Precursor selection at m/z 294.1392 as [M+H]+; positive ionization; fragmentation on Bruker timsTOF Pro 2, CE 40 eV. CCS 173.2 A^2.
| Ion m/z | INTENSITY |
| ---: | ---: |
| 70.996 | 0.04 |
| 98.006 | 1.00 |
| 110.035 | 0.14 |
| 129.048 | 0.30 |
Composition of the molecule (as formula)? C13H19N5OS. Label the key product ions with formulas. 129.048 C5H9N2S+, 110.035 C4H4N3O+, 98.006 C4H4NS+. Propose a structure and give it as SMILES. CN(Cc1cscn1)C(=O)Nc1cnn(C(C)(C)C)c1.
